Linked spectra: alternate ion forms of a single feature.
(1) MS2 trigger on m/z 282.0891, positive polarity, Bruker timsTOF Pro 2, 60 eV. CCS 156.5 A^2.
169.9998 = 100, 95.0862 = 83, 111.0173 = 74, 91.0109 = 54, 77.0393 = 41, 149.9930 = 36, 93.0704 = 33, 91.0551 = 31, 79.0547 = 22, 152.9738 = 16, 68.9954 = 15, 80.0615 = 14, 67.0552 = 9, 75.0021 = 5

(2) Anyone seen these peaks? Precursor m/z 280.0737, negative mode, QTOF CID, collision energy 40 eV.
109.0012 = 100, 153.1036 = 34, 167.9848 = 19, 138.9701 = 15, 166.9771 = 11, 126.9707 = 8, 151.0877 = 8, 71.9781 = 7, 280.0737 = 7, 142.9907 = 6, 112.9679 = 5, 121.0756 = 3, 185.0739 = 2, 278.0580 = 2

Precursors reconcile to 281.0818 from 282.0891 as [M+H]+; 281.0810 from 280.0737 as [M-H]-.
Formula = C10H14F3N3OS
Fragments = from the [M+H]+ precursor, 169.9998 C3H3F3N3S+; 149.9930 C3H2F2N3S+; 95.0862 C7H11+; 93.0704 C7H9+; 79.0547 C6H7+
Smiles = CC1(CO)CCCC1Nc1nnc(C(F)(F)F)s1
Name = (1-methyl-2-{[5-(trifluoromethyl)-1,3,4-thiadiazol-2-yl]amino}cyclopentyl)methanol
